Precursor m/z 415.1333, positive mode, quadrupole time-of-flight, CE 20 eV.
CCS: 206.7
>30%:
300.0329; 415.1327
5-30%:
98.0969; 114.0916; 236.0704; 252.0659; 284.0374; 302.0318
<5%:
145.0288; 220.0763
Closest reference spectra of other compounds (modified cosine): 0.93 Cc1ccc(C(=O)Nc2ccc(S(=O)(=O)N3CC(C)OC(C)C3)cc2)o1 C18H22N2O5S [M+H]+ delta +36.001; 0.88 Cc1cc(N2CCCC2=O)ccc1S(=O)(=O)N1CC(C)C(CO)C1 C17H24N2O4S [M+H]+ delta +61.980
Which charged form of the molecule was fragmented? [M+H]+
Mass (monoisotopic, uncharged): 414.1249
Possible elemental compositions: C12H22ClF2N8O2P (+0.1 ppm), C21H22N2O5S (+2.6 ppm), C12H27N6O4PS2 (-3.0 ppm), C20H25Cl2FN2O2 (-4.1 ppm); 216 CHNOPSFCl formulas within 10 ppm
Which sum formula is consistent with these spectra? C21H22N2O5S
Peak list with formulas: 300.0329 C15H10NO4S+; 284.0374 C15H10NO3S+; 236.0704 C15H10NO2+; 114.0916 C6H12NO+; 98.0969 C6H12N+
Q: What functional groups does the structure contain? amide; sulfonamide; benzene ring; morpholine; furan
Any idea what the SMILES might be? c1cc(NC(=O)c2cc3ccccc3o2)ccc1S(=O)(=O)N1CC(C)OC(C)C1
